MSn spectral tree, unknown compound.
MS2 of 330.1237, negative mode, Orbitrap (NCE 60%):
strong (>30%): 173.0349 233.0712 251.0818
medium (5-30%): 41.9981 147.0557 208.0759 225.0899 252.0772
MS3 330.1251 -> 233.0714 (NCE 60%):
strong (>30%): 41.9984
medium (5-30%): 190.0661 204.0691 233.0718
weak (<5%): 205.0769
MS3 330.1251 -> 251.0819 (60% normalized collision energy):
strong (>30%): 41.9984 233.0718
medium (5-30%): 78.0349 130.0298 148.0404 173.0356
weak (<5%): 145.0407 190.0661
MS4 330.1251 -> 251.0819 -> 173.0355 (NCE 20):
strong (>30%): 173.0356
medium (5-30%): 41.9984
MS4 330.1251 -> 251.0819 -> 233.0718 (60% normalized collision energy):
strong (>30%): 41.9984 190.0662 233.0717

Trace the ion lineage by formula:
C20H16N3O2- -(C5H7NO)-> C15H9N2O-
C20H16N3O2- -(C5H5N)-> C15H11N2O2- -(C6H6)-> C9H5N2O2-
C20H16N3O2- -(C5H5N)-> C15H11N2O2- -(H2O)-> C15H9N2O-
Precursor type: [M-H]-
Proposed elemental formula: C20H17N3O2
Tentative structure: Cc1cc(NC(=O)c2ccncc2)ccc1NC(=O)c1ccccc1
